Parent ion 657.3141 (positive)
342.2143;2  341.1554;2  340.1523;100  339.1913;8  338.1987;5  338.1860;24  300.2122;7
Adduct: [2M+Na]+
Neutral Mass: 317.1627
Formula: C18H23NO4
Fragments: 340.1523 C18H23NNaO4+
Rdbe: 8
Instrument: Bruker timsTOF Pro 2
Collision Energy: 20 eV
Ccs: 265.2
